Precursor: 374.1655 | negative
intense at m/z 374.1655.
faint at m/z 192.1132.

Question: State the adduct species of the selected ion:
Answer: [M-H]-
Question: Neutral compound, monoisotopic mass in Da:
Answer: 375.1729
Question: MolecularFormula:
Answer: C18H25N5O2S
Question: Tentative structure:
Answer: N(C(=O)c1cnn2c1CC(CNC(C)=O)CC2)c1ncc(C(C)(C)C)s1
Question: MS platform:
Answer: Orbitrap ID-X
Question: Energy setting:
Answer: NCE 20%
